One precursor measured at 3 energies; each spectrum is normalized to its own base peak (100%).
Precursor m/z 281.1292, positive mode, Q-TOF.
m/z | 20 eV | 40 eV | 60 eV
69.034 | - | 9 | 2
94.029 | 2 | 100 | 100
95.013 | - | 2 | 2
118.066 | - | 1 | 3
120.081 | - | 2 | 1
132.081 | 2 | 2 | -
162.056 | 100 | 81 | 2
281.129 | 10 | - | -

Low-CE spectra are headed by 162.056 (C9H8NO2+); high-CE spectra are headed by 94.029 (C5H4NO+).
Which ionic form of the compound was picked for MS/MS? [M+H]+
Main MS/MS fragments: 162.056 C9H8NO2+; 94.029 C5H4NO+
From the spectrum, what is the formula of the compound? C17H16N2O2
Which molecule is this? 1-{[2-(furan-2-yl)-5-methyl-1,3-oxazol-4-yl]methyl}-2,3-dihydro-1H-indole
What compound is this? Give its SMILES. Cc1oc(-c2ccco2)nc1CN1CCc2ccccc21
